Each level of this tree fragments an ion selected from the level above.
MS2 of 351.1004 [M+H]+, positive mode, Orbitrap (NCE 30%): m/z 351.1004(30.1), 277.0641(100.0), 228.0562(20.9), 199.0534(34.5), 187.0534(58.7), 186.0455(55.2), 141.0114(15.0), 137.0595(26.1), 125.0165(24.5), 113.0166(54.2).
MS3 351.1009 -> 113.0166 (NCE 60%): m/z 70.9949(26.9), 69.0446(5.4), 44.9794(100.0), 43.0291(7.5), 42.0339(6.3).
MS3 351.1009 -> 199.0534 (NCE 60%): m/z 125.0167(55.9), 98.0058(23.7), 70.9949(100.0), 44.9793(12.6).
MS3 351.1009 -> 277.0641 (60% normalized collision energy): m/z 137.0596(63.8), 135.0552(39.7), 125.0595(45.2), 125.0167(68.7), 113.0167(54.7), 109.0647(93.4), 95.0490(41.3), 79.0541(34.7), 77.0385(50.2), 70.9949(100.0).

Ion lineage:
C16H19N2O5S+ -(C12H14O5)-> C4H5N2S+
C16H19N2O5S+ -(C8H8O3)-> C8H11N2O2S+
C16H19N2O5S+ -(C3H6O2)-> C13H13N2O3S+
{"formula": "C16H18N2O5S", "smiles": "CCOC(=O)Cc1csc(NC(=O)COc2ccc(OC)cc2)n1", "name": "ethyl (2-{[(4-methoxyphenoxy)acetyl]amino}-1,3-thiazol-4-yl)acetate"}
